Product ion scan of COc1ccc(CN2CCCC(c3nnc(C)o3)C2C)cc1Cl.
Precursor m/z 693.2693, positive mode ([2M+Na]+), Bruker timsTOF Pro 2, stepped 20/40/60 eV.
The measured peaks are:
strong (>30%): 358.129 [C17H22ClN3NaO2+]
CCS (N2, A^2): 240.2
